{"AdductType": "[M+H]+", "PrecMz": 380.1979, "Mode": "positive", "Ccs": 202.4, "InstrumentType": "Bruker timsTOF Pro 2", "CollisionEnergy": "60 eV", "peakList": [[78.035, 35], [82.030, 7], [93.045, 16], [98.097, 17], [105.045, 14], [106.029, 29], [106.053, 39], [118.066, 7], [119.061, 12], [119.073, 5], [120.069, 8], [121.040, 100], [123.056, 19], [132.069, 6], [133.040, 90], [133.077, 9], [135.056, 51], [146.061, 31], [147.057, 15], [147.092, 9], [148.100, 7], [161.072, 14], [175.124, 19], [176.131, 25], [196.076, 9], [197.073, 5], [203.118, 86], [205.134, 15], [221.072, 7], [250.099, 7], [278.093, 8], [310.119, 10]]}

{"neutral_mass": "379.1896", "precursor_ion": "C22H26N3O3+", "fragments": "203.118 C12H15N2O+, 135.056 C7H7N2O+, 133.040 C7H5N2O+, 121.040 C6H5N2O+, 106.053 C6H6N2+", "formula": "C22H25N3O3", "rdbe": "12", "groups": "ester; amide; methoxy; benzene ring; pyridine", "smiles": "COC(=O)c1ccc2c(c1)CCN2C(=O)c1ccc(N2CCCCCC2)nc1"}
